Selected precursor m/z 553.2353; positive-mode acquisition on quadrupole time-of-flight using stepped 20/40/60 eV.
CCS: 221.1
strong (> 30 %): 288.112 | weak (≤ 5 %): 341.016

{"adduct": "[2M+Na]+", "formula": "C13H16FN3O2", "rdbe": "7"}
